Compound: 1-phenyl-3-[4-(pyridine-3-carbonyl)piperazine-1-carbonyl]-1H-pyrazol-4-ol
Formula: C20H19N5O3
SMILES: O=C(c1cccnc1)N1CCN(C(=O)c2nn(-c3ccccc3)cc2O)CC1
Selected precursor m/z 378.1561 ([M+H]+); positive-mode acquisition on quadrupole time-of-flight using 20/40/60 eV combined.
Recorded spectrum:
77.040 6
78.035 4
104.050 9
106.030 8
187.051 100
192.115 4
292.073 3
378.157 55
